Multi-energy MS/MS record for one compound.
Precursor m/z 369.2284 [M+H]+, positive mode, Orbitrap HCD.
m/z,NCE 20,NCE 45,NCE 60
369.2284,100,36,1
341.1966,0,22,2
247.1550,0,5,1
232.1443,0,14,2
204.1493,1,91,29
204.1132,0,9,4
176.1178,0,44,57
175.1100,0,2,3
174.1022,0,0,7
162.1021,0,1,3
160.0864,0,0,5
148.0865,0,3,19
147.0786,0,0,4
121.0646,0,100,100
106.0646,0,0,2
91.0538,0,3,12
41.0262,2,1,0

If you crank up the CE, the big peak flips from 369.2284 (C21H29N4O2+) to 121.0646 (C8H9O+).
fragments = 341.1966 C19H25N4O2+; 232.1443 C13H18N3O+; 204.1493 C12H18N3+; 176.1178 C10H14N3+; 148.0865 C8H10N3+; 121.0646 C8H9O+; 91.0538 C7H7+
formula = C21H28N4O2
smiles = CCN(CC)c1ncc2c(n1)CCC(C(=O)NCc1cccc(OC)c1)C2
name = 2-(DIETHYLAMINO)-N-[(3-METHOXYPHENYL)METHYL]-5,6,7,8-TETRAHYDROQUINAZOLINE-6-CARBOXAMIDE
